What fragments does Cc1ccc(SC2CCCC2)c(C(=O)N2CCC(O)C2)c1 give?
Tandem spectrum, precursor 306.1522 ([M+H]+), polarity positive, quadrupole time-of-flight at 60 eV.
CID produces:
[185.0423,1000]
[171.0269,981]
[123.0268,698]
[186.0497,643]
[153.0706,463]
[184.0347,440]
[79.0551,423]
[151.0217,410]
[142.0781,393]
[161.0422,388]
[167.0861,345]
[201.0739,304]
Ion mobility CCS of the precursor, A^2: 173.9
